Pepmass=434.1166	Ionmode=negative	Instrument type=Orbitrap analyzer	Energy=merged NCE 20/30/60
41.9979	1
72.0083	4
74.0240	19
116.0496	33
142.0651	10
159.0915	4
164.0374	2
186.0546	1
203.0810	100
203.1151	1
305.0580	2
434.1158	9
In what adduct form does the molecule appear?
[M-H]-
Formula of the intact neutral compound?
C23H21N3O4S
Write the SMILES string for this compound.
COc1cccc(-c2nc(CC(=O)NC(Cc3c[nH]c4ccccc34)C(=O)O)cs2)c1
